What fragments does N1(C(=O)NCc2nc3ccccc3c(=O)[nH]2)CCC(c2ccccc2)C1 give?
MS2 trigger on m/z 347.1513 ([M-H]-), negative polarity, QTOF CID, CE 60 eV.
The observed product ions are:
> 30 % | 145.041 [C8H5N2O-]
5–30 % | 172.051 [C9H6N3O-], 200.047 [C10H6N3O2-]
≤ 5 % | 170.038
Collision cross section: 191.0
